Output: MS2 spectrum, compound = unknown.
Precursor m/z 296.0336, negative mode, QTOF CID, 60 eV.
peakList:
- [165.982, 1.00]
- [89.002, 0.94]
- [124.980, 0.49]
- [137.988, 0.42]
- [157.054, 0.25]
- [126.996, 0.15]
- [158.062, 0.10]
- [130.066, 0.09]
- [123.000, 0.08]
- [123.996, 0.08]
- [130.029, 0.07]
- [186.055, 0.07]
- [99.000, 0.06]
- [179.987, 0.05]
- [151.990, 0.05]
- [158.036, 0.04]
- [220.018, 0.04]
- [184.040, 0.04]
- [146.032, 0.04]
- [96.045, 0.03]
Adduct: [M-H]-
Formula: C13H12ClNO5
Smiles: O=C(O)C1CCCN1C(=O)c1cc(Cl)c2c(c1)OCO2
